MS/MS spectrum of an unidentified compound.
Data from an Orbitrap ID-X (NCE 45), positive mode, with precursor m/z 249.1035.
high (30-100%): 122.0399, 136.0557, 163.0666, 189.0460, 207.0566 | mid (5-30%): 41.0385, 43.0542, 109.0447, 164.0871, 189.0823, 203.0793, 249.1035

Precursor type [M+H]+; M(neutral) = 249.1035 - 1.0073 = 248.0962 Da.
Within 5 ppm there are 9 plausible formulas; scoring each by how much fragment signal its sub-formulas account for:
C13H13FN2O2 +0.5 ppm, 97%
C5H15ClF2N6O -0.7 ppm, 40%
C14H17O2P -1.6 ppm, 37%
Note: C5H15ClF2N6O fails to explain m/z 189.0823, but C13H13FN2O2 accounts for it as C11H10FN2+.
Going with C13H13FN2O2 here - most fragments fit it, +0.5 ppm off, RDBE 8.
Peak-by-peak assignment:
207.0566 C10H8FN2O2+, loss of propene (C3H6)
189.0460 C10H6FN2O+, loss of C3H8O
163.0666 C9H8FN2+, loss of C4H6O2
109.0447 C7H6F+, loss of C6H8N2O2; fluorobenzyl
43.0542 C3H7+, loss of C10H7FN2O2
Formula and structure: C13H13FN2O2; c1cc(-n2ncc(C(=O)O)c2C(C)C)ccc1F
